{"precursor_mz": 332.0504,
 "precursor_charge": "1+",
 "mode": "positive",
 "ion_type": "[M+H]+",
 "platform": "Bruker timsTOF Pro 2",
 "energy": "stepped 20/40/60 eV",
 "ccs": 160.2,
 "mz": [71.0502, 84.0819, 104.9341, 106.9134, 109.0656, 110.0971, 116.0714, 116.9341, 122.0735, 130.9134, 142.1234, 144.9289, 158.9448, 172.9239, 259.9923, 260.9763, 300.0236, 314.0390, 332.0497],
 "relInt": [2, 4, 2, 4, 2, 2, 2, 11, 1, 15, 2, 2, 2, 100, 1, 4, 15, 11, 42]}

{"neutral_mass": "331.0419", "precursor_ion": "C13H19BrNO4+", "formula": "C13H18BrNO4", "rdbe": "5", "smiles": "COCC1CN(C(=O)c2ccoc2Br)CC(C)(C)O1"}
